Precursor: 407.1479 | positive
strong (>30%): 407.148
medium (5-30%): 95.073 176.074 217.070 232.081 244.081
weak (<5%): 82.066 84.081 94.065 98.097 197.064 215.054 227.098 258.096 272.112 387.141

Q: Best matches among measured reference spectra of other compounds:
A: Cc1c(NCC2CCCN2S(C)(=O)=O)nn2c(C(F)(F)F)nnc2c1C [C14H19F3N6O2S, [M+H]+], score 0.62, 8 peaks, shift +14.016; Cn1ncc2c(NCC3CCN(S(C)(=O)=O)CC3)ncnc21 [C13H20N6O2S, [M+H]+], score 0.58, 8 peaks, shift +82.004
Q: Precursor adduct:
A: [M+H]+
Q: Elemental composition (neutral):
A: C15H21F3N6O2S
Q: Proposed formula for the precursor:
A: C15H22F3N6O2S+
Q: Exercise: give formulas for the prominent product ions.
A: 387.141 C15H21F2N6O2S+; 244.081 C9H9F3N5+; 232.081 C8H9F3N5+; 217.070 C8H8F3N4+; 82.066 C5H8N+
Q: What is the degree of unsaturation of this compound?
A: 7
Q: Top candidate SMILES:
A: FC(F)(F)c1nnc2c(C)c(C)c(NCC3CCN(S(C)(=O)=O)CC3)nn12
Q: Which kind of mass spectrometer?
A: Bruker timsTOF Pro 2
Q: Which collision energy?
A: 20/40/60 eV combined
Q: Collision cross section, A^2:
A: 181.7
